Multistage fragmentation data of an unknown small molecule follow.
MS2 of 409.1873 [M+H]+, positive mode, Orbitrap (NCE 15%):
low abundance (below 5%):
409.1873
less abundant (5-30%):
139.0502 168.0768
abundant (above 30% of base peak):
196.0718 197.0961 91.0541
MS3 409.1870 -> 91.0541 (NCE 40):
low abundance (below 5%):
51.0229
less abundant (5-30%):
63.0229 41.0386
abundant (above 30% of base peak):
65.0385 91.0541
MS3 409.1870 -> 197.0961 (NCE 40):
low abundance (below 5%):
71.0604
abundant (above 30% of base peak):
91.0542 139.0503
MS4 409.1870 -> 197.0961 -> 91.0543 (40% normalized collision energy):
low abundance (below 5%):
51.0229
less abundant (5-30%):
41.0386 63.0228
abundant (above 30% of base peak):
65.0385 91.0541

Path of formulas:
C22H25N4O4+ -(C15H18N4O4)-> C7H7+
C22H25N4O4+ -(C8H12N4O3)-> C14H13O+ -(C7H6O)-> C7H7+
Formula	C22H24N4O4
Smiles	c1ccccc1COc1ccc(CNC(=O)CNC(=O)c2cn(C)nc2OC)cc1
